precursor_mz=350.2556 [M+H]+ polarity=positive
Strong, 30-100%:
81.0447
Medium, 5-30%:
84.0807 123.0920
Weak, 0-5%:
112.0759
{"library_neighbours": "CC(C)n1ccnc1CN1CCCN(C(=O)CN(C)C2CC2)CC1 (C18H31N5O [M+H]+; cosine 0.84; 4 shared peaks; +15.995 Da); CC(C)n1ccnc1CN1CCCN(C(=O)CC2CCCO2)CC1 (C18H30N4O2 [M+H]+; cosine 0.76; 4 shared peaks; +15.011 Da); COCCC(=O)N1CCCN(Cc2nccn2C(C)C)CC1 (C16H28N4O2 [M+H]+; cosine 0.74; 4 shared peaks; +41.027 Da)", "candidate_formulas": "C18H31N5O2 (+1.6 ppm), C17H36ClN3O2 (-3.7 ppm), C13H32ClN9 (+4.0 ppm), C15H35N5O2S (-8.1 ppm), C16H30F3N5 (+8.6 ppm); 12 CHNOPSFCl formulas within 10 ppm", "formula": "C18H31N5O2", "groups": "amide, urea, piperidine, pyrazole", "smiles": "CC(C)CNC(=O)N1CCCC(C(=O)NCc2ccn(C(C)C)n2)C1", "instrument": "Bruker timsTOF Pro 2", "collision_energy": "60 eV", "ccs": "181.9"}
